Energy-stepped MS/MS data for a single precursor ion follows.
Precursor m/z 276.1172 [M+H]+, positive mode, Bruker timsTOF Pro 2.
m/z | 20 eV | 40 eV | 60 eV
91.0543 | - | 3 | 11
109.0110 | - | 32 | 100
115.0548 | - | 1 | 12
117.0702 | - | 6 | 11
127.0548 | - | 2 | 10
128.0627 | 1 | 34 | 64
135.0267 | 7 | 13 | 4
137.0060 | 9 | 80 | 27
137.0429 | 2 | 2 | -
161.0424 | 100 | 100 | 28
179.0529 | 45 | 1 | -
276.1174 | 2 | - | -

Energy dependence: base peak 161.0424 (C10H9S+) at low CE -> 109.0110 (C6H5S+) at high CE.
What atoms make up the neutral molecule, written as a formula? C14H17N3OS
Structure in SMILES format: Cc1cc(NC(=O)c2ccccc2SC(C)C)[nH]n1
